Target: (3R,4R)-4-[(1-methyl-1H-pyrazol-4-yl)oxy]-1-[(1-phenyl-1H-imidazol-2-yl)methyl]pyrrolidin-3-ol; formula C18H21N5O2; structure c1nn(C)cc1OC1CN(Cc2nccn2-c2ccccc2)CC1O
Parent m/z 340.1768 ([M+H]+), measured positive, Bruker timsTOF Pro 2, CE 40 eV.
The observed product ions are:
82.0658=10 [C5H8N+] 98.0608=4 [C5H8NO+] 99.0684=4 103.0549=4 130.0660=14 145.0764=4 [C9H9N2+] 156.0689=10 [C10H8N2+] 157.0766=100 [C10H9N2+] 196.1087=26 [C9H14N3O2+]
Collision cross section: 184.2
